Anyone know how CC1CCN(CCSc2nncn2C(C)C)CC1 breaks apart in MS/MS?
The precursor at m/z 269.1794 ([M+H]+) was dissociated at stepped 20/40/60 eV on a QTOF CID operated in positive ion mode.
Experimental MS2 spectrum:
tall (30-100%): 126.128
medium (5-30%): 84.081, 269.180
Collision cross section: 160.8
